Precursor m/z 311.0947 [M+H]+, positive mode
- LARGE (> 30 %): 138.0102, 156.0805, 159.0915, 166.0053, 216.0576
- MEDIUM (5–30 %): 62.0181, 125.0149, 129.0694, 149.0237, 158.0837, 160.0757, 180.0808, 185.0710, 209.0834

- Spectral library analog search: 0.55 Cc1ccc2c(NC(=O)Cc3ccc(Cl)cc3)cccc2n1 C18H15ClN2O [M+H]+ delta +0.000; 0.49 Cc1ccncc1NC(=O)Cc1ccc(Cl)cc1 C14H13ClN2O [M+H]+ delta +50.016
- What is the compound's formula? C18H15ClN2O
- Precursor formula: C18H16ClN2O+
- Peaks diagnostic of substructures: 125.0149 = chlorobenzyl
- Top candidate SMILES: O=C(Nc1ccccc1Cl)C(c1ccccc1)n1cccc1
- Which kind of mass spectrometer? Orbitrap ID-X
- Collision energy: NCE 60%
